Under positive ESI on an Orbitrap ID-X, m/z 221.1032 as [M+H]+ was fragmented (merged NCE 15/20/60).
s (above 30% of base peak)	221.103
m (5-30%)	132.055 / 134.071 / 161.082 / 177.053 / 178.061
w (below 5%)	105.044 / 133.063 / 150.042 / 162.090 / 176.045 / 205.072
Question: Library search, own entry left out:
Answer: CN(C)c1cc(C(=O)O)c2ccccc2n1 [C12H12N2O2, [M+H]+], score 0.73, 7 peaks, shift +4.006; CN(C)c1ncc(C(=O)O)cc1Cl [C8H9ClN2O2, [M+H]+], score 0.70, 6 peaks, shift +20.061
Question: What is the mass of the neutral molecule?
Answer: 220.0960
Question: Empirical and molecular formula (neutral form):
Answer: C10H12N4O2
Question: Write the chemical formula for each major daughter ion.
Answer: 178.061 C8H8N3O2+; 177.053 C8H7N3O2+; 161.082 C8H9N4+; 134.071 C7H8N3+; 132.055 C7H6N3+
Question: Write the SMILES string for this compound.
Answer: CN(C)c1ncnc2c1cc(C(=O)O)n2C
